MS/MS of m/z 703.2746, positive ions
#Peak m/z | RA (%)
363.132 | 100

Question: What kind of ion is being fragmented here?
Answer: [2M+Na]+
Question: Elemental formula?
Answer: C19H20N2O4
Question: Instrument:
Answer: Bruker timsTOF Pro 2
Question: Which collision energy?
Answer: 40 eV
Question: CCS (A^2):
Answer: 275.2
